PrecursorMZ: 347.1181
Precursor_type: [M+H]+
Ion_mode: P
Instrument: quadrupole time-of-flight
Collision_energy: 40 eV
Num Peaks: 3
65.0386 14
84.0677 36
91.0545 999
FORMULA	C16H18N4O3S
PRECURSOR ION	C16H19N4O3S+
SMILES	O=C(c1cnccn1)N1CCN(S(=O)(=O)Cc2ccccc2)CC1
NAME	2-(4-phenylmethanesulfonylpiperazine-1-carbonyl)pyrazine
